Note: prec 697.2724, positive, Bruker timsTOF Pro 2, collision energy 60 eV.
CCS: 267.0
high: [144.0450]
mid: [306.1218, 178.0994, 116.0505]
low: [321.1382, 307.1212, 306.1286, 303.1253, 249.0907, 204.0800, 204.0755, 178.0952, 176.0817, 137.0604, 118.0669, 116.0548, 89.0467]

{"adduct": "[2M+H]+", "formula": "C18H16N6O2", "fragments": "144.0450 C9H6NO+, 116.0505 C8H6N+", "rdbe": "14", "smiles": "COc1ccc(NC(=O)c2ccc3cc[nH]c3c2)cc1-n1nnnc1C"}
